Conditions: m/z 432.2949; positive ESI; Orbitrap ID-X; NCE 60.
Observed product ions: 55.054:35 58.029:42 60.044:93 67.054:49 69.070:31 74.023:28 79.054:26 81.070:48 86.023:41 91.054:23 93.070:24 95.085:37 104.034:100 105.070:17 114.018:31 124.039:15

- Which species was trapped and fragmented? [M+H]+
- Formula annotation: C22H41NO7
- What's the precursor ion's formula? C22H42NO7+
- What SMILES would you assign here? CCCCCCC(O)CCCCCCC=CC(O)C(OC(C)=O)C(O)C(N)C(=O)O
- Name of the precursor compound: Fumifungin
- Producer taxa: Aspergillus fumigatus
